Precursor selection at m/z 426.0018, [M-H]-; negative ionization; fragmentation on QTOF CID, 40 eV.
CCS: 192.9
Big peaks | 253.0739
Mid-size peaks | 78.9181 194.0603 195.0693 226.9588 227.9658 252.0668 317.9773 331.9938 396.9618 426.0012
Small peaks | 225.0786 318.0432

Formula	C17H18BrNO5S
Smiles	CCOc1ccc(S(=O)(=O)Nc2ccc(C(=O)OC)cc2Br)c(C)c1
Name	methyl 3-bromo-4-(4-ethoxy-2-methylbenzenesulfonamido)benzoate
